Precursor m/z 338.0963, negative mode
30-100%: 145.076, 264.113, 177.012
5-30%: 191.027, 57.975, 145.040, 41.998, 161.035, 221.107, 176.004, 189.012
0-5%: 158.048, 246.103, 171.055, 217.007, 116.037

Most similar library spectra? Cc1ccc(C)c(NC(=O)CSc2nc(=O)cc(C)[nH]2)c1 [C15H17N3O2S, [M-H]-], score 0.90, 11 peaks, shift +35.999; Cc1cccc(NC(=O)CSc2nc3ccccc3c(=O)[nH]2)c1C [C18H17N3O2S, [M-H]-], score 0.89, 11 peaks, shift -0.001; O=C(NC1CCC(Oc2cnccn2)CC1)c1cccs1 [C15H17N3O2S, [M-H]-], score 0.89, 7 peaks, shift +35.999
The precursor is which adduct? [M-H]-
neutral_monoisotopic_mass: 339.1041
Candidate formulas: C15H21ClF3NS (+0.1 ppm), C18H17N3O2S (-1.7 ppm), C11H14FN9OS (+2.9 ppm); 37 CHNOPSFCl formulas within 5 ppm
Write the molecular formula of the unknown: C18H17N3O2S
Formula, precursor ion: C18H16N3O2S-
Fragmentation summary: 191.027 C9H7N2OS-; 177.012 C8H5N2OS-; 57.975 CNS-
Structural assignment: Cc1cccc(C)c1NC(=O)CSc1nc(=O)c2ccccc2[nH]1
Instrument: Orbitrap ID-X
CE: NCE 60
